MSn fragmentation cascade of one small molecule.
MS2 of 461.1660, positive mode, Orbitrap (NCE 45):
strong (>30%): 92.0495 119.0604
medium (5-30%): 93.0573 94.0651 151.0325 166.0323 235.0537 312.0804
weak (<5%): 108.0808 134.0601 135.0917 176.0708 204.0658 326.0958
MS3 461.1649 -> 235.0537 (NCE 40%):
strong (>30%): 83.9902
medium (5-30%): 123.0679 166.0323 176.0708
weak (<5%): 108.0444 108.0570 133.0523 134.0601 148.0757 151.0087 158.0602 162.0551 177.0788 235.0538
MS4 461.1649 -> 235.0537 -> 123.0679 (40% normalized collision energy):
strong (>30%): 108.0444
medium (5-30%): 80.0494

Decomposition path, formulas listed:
C25H25N4O3S+ -(C14H14N2O)-> C11H11N2O2S+ -(C4H2NOS)-> C7H9NO+
1. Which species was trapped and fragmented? [M+H]+
2. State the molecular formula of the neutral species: C25H24N4O3S
3. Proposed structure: c1cc(N2C(=O)C(CC(=O)Nc3cccc(C)c3)N(Cc3ccncc3)C2=S)ccc1OC
